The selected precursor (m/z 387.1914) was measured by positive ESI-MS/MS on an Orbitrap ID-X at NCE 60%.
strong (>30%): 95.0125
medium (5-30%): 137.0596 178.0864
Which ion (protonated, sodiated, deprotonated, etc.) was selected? [M+H]+
Predicted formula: C21H26N2O5
Can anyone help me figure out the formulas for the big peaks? 178.0864 C10H12NO2+; 137.0596 C8H9O2+; 95.0125 C5H3O2+
Rings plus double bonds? 10
Which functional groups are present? amide; methoxy; benzene ring; piperidine; furan
What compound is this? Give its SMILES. CCOc1ccc(CNC(=O)C2CCCCN2C(=O)c2ccco2)cc1OC
